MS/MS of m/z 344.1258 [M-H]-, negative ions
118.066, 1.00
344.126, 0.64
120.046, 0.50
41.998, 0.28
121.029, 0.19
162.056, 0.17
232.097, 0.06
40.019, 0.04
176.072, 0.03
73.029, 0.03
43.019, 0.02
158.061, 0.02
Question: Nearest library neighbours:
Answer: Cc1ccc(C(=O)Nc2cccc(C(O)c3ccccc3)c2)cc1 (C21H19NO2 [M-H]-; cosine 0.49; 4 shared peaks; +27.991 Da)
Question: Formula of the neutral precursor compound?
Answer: C17H19N3O5
Question: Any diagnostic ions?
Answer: 41.998 = cyanate
Question: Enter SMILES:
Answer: CC1(c2cccc(C(=O)N3CC4COCC(C3)O4)c2)NC(=O)NC1=O
Question: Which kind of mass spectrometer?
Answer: Orbitrap ID-X, MSn scans merged into one pseudo-MS2
Question: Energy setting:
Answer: stepped or merged NCE 20/40/45/60
